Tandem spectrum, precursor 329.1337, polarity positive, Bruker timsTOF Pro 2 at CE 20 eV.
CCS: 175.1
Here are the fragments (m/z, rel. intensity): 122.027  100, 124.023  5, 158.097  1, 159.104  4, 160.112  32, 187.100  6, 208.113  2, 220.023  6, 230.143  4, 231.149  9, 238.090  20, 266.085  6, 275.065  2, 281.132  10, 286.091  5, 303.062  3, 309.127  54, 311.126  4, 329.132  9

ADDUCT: [M+H]+
FORMULA: C15H21FN2O3S
SMILES: c1(C)ccccc1C1(F)CCN(C(=O)CN(C)S(C)(=O)=O)C1
